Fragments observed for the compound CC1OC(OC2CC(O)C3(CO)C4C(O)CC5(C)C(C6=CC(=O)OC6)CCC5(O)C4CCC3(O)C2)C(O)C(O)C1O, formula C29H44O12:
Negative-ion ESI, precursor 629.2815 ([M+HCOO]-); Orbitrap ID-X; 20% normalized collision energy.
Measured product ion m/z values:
big peaks [> 30 %]	583.2738 [C29H43O12-] / 437.2157 [C23H33O8-]
mid-size peaks [5–30 %]	419.2051 [C23H31O7-] / 371.1837 [C22H27O5-]
small peaks [≤ 5 %]	353.1731 [C22H25O4-] / 163.0605 [C6H11O5-] / 89.0238 [C3H5O3-] / 629.2778 / 59.0134 [C2H3O2-]
